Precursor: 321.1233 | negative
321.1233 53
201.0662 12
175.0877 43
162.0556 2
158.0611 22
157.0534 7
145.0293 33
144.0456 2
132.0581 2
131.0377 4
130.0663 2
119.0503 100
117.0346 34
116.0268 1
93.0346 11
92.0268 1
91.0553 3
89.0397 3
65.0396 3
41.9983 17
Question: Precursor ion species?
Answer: [M-H]-
Question: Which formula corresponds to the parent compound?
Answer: C19H18N2O3
Question: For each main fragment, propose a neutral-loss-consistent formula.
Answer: 175.0877 C10H11N2O-; 119.0503 C8H7O-; 117.0346 C8H5O-
Question: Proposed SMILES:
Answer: O=C(C=Cc1ccc(O)cc1)NCCc1c[nH]c2ccc(O)cc12
Question: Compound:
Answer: N-(p-Coumaroyl) Serotonin
Question: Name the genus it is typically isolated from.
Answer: Carthamus
Question: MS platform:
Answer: Orbitrap ID-X, MSn scans merged into one pseudo-MS2
Question: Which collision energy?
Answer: NCE 20/30/40/60 merged
